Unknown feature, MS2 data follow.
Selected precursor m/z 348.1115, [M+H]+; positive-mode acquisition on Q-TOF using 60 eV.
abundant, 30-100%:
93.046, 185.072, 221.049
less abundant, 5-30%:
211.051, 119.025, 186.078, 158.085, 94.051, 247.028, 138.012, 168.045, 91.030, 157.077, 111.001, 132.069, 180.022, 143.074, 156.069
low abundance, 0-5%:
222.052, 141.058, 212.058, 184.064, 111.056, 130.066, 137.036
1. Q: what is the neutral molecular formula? C17H18ClN3O3
2. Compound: 1-[2-(2-chlorophenoxy)pyridin-4-yl]-3-[(1r,3r)-3-(hydroxymethyl)cyclobutyl]urea
3. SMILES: OCC1CC(NC(=O)Nc2ccnc(Oc3ccccc3Cl)c2)C1
